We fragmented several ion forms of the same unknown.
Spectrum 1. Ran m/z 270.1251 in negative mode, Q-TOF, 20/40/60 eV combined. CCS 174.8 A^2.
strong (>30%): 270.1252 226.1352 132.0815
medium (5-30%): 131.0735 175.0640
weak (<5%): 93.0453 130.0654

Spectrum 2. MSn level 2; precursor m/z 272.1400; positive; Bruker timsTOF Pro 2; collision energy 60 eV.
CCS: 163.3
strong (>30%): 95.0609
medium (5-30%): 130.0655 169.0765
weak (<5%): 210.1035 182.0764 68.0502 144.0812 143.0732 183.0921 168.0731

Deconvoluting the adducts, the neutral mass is 271.1324 from 270.1251 as [M-H]-; 271.1327 from 272.1400 as [M+H]+.
1. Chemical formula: C15H17N3O2
2. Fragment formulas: from the [M-H]- precursor, 226.1352 C14H16N3-, 175.0640 C10H9NO2-, 132.0815 C9H10N-, 131.0735 C9H9N-, 93.0453 C5H5N2-
3. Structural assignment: C(=O)(O)c1cccc2c1CCCN2Cc1ccn(C)n1
4. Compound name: 1-[(1-methyl-1H-pyrazol-3-yl)methyl]-1,2,3,4-tetrahydroquinoline-5-carboxylic acid
